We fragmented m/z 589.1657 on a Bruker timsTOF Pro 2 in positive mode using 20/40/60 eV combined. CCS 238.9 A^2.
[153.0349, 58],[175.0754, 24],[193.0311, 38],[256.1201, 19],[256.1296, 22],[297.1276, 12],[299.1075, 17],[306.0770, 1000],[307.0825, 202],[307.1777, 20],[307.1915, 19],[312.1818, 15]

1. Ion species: [2M+Na]+
2. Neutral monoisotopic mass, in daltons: 283.0878
3. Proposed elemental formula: C13H17NO4S
4. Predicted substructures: carboxylic acid; amide; morpholine; thiophene
5. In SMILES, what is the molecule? CCc1cc(C(=O)N2CCOCC2C(=O)O)sc1C
6. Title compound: 4-(4-ethyl-5-methylthiophene-2-carbonyl)morpholine-3-carboxylic acid
